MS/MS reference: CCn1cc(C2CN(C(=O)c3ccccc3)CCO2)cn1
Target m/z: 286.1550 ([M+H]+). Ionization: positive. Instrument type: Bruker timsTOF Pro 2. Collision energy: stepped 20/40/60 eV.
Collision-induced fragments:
77.0393 : 39 C6H5+ / 97.0768 : 9 C5H9N2+ / 105.0341 : 100 C7H5O+ / 149.0607 : 16 C9H9O2+ / 164.1192 : 5 C9H14N3+ / 190.0872 : 9 C11H12NO2+ / 199.1240 : 11 / 215.1190 : 5 / 286.1561 : 31 C16H20N3O2+
CCS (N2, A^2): 169.7
